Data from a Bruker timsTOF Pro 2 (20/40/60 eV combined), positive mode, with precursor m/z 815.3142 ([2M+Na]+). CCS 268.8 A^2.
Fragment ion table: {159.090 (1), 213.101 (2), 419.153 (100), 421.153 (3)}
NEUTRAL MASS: 396.1620
PRECURSOR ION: C42H48N8NaO4S2+
FORMULA: C21H24N4O2S
GROUPS: amide; pyridine; thiophene; pyrimidine
SMILES: CCN(Cc1ccccn1)C(=O)CCn1cnc2sc3c(c2c1=O)CCCC3
